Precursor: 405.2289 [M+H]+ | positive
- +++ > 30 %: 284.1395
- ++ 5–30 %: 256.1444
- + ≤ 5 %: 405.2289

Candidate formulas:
C13H33FN6O5S (-0.2 ppm), C24H28N4O2 (+1.0 ppm), C24H36OS2 (+2.1 ppm); 41 CHNOPSFCl formulas within 5 ppm
Molecular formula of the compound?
C24H28N4O2
For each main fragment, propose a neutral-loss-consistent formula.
284.1395 C16H18N3O2+, 256.1444 C15H18N3O+
Q: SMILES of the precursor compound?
Cc1ccc(NC(=O)Cn2nc(N3CCCCCC3)c3ccccc3c2=O)c(C)c1
Compound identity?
2-[4-(AZEPAN-1-YL)-1-OXO-1,2-DIHYDROPHTHALAZIN-2-YL]-N-(2,4-DIMETHYLPHENYL)ACETAMIDE
Which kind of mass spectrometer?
Orbitrap ID-X
Which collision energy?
15% (normalized)
